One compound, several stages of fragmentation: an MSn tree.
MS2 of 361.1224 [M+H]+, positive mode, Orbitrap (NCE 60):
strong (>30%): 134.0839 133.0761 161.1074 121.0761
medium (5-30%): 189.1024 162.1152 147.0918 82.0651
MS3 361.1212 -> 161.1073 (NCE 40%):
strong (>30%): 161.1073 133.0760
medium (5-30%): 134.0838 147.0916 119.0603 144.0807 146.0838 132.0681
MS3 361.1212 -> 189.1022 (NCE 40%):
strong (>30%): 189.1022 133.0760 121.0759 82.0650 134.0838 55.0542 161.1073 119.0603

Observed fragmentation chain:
C18H21N2O4S+ -(C8H8O4S)-> C10H13N2+
C18H21N2O4S+ -(C7H8O3S)-> C11H13N2O+
What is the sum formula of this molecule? C18H20N2O4S. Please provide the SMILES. COc1ccc(S(=O)(=O)Nc2cccc(N3CCCCC3=O)c2)cc1.
